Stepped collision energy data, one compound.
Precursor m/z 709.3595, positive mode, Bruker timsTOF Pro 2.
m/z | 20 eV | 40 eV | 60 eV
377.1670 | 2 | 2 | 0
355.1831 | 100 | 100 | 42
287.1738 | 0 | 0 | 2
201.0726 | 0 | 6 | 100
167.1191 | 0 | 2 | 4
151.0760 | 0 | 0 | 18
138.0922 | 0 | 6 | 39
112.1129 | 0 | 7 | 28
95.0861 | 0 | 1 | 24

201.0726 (C10H11F2O2+) becomes the base peak at high energy, while 355.1831 (C18H25F2N2O3+) holds that role at low energy.
Precursor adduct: [2M+H]+. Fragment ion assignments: 355.1831 C18H25F2N2O3+; 201.0726 C10H11F2O2+; 112.1129 C7H14N+; 95.0861 C7H11+. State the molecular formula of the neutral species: C18H24F2N2O3. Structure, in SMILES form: c1cc(CNC(=O)N2CC3(CCCC3)C2)cc(OCC)c1OC(F)F. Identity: N-{[4-(difluoromethoxy)-3-ethoxyphenyl]methyl}-2-azaspiro[3.4]octane-2-carboxamide.
